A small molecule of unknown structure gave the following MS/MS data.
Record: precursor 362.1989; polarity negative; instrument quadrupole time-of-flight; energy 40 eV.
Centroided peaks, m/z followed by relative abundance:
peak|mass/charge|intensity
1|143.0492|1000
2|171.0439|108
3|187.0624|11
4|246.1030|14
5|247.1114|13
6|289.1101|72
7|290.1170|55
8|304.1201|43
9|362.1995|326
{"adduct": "[M-H]-", "neutral_mass": "363.2059", "precursor_ion": "C21H24N5O-", "fragments": "290.1170 C17H14N4O-; 289.1101 C17H13N4O-; 171.0439 C9H5N3O-", "formula": "C21H25N5O", "rdbe": "12", "groups": "amide, tertiary amine, benzene ring", "smiles": "c1(-c2ncn[nH]2)ccc(C(=O)NCc2ccccc2CN(C)C(C)C)cc1"}
